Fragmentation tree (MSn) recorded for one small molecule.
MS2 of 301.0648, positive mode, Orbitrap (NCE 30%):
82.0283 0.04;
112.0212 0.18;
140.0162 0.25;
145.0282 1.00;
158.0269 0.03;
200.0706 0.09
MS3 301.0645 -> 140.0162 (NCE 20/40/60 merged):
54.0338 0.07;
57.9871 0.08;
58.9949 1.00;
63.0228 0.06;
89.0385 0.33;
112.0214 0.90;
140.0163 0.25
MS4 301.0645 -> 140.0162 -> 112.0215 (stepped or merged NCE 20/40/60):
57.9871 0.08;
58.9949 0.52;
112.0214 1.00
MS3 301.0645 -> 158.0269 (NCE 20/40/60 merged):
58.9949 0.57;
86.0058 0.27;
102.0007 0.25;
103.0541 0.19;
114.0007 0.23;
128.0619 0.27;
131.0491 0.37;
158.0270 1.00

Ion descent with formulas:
C15H13N2O3S+ -(C9H7NO2)-> C6H6NOS+ -(CO)-> C5H6NS+
adduct	[M+H]+
formula	C15H12N2O3S
smiles	O=C(c1cc2ccccc2o1)N1CC(Oc2nccs2)C1
